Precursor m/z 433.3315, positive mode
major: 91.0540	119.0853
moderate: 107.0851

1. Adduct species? [M+H-H2O]+
2. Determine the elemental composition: C27H46O5
3. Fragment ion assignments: 119.0853 C9H11+, 107.0851 C8H11+, 91.0540 C7H7+
4. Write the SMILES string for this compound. CCC1C(O)C2C(CC(O)C3(C)C(C(C)CC(C)C(=O)O)CCC23)C2(C)CCC(O)CC12
5. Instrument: Orbitrap ID-X, MSn scans merged into one pseudo-MS2
6. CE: merged NCE 20/40/45/60
